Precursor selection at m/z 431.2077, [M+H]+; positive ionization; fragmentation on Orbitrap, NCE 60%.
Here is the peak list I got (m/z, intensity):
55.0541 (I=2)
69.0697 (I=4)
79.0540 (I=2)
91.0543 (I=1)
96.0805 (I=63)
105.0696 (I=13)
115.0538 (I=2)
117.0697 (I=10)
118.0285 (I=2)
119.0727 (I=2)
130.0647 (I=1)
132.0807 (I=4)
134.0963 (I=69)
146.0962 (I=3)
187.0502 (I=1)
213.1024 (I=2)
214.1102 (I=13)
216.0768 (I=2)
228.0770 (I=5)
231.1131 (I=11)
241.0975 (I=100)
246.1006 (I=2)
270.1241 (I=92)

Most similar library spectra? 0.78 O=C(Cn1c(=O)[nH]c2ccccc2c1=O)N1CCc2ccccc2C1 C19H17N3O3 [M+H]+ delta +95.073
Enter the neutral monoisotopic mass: 430.2005
What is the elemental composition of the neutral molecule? C25H26N4O3
2D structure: O=C(NCC(=O)N1CCc2ccccc2C1)c1ccc2c(=O)n3c(nc2c1)CCCCC3
